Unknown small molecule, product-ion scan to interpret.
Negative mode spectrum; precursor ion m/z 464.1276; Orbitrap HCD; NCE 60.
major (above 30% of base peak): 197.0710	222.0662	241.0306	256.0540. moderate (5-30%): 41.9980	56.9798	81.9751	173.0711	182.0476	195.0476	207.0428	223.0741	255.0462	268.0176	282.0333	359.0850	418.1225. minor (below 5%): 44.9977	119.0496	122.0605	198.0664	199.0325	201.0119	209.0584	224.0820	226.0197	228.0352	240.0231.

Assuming [M+HCOO]-, subtracting the adduct gives 464.1276 - 44.9982 = 419.1294 Da for the neutral.
How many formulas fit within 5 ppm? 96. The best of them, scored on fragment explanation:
C17H22N7O2PS +0.2 ppm, 97%
C18H22ClN7OS -0.3 ppm, 97%
C21H23F2N3S2 -1.8 ppm, 97%
C23H21N3O3S -2.3 ppm, 99%
In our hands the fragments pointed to C23H21N3O3S: -2.3 ppm, RDBE 15.
Observed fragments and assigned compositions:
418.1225 C23H20N3O3S-, loss of formic acid from the adduct (CH2O2)
359.0850 C21H15N2O2S-, loss of C3H7NO3
282.0333 C14H8N3O2S-, loss of C10H14O3
268.0176 C13H6N3O2S-, loss of C11H16O3
256.0540 C13H10N3OS-, loss of C11H12O4
222.0662 C13H8N3O-, loss of C11H14O4S
173.0711 C10H9N2O-, loss of C14H13NO4S
119.0496 C8H7O-, loss of C16H15N3O4S
41.9980 CNO-, loss of C23H22N2O4S; cyanate
Fragment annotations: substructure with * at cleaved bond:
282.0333 *C(=O)Nc1ccc2c(c1)Sc1ncccc1C(=O)N2C
268.0176 *C(=O)Nc1ccc2c(c1)Sc1ncccc1C(=O)N2*
256.0540 *Nc1ccc2c(c1)Sc1ncccc1C(=O)N2C
119.0496 *Cc1cccc(OC)c1
Formula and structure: C23H21N3O3S; COc1cccc(CCC(=O)Nc2ccc3c(c2)Sc2ncccc2C(=O)N3C)c1
